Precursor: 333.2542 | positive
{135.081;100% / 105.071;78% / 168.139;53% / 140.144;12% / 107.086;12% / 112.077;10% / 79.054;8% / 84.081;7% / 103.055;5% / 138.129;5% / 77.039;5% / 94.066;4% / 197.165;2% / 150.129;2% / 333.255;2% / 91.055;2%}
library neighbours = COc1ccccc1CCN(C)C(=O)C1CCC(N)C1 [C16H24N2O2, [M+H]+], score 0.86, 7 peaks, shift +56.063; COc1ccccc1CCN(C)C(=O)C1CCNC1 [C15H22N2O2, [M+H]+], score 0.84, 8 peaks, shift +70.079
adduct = [M+H]+
formula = C20H32N2O2
fragments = 168.139 C10H18NO+, 140.144 C9H18N+, 135.081 C9H11O+, 112.077 C6H10NO+, 107.086 C8H11+, 105.071 C8H9+, 84.081 C5H10N+, 79.054 C6H7+
diagnostic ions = 84.081 = tetrahydropyridinium (piperidine type), 77.039 = phenyl
rdbe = 6
smiles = COc1ccc(C)cc1CN(C)C(=O)C1CCN(CC(C)C)CC1
instrument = Bruker timsTOF Pro 2
collision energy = 40 eV
ccs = 184.6
